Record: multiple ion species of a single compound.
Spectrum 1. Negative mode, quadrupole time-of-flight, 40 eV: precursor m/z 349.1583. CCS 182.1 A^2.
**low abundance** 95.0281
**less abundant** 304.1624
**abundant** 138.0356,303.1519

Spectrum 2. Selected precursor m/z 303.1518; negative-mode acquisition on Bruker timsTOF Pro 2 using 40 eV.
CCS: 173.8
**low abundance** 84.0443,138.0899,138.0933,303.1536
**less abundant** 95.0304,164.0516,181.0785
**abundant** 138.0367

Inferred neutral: 304.1601 from 349.1583 as [M+HCOO]-, 304.1591 from 303.1518 as [M-H]-
{"formula": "C17H21FN2O2", "fragments": "from the [M-H]- precursor, 181.0785 C9H10FN2O-, 164.0516 C9H7FNO-, 138.0367 C7H5FNO-, 95.0304 C6H4F-", "smiles": "CC1(C(=O)NCCNC(=O)c2ccc(F)cc2)CC=CCC1"}
